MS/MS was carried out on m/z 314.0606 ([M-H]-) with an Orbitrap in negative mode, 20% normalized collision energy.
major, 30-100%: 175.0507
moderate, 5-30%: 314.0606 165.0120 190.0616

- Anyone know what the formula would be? C15H13N3O3S
- Can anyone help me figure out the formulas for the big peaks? 190.0616 C9H8N3O2-; 165.0120 C7H5N2OS-
- SMILES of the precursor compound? COc1ccccc1C(=O)Nc1nnc(Cc2cccs2)o1
